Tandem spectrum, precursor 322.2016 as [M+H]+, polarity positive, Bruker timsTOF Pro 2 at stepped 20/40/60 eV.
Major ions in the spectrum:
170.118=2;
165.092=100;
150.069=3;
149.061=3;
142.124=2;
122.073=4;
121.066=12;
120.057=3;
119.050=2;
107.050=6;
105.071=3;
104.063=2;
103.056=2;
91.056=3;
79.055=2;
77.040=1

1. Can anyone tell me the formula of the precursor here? C18H28NO4+
2. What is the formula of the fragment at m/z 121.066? C8H9O+
3. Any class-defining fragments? 121.066 = methoxybenzyl, 107.050 = hydroxybenzyl, 91.056 = benzyl/tropylium
4. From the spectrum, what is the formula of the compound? C18H27NO4
5. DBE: 6
6. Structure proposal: COc1cc(C)c(CN(C)C(=O)C2(O)CCCCC2)cc1OC
7. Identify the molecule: N-[(4,5-dimethoxy-2-methylphenyl)methyl]-1-hydroxy-N-methylcyclohexane-1-carboxamide
